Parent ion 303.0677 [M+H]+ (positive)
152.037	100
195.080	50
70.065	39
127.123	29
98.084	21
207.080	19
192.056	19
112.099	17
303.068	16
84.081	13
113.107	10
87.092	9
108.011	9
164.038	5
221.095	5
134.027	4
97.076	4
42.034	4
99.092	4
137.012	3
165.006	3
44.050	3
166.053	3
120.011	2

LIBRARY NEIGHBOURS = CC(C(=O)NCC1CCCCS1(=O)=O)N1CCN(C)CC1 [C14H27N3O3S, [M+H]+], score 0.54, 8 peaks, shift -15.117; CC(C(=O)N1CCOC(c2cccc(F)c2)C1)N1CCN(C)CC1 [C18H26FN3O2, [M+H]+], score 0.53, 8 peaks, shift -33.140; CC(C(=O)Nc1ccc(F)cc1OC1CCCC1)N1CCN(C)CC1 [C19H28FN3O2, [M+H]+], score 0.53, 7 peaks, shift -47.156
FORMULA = C8H18N2O6S2
CLASS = Organoheterocyclic compounds > Diazinanes > Piperazines
SMILES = OS(=O)(=O)CCN1CCN(CCS(=O)(=O)O)CC1
NAME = PIPES
INSTRUMENT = Orbitrap ID-X
COLLISION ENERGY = NCE 45%
